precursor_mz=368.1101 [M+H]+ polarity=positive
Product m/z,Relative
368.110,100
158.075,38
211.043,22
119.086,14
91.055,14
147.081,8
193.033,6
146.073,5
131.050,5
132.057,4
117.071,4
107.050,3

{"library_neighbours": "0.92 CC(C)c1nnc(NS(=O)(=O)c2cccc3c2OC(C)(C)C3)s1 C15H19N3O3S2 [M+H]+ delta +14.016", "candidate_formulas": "C16H21N3O3S2 (+1.1 ppm), C11H22ClN7OS2 (+3.4 ppm), C10H22N7O2PS2 (+3.9 ppm); 114 CHNOPSFCl formulas within 10 ppm", "formula": "C16H21N3O3S2", "precursor_ion": "C16H22N3O3S2+", "smiles": "CC1(C)Cc2cccc(S(=O)(=O)Nc3nnc(C(C)(C)C)s3)c2O1", "instrument": "Bruker timsTOF Pro 2", "collision_energy": "20/40/60 eV combined", "ccs": "183.2"}
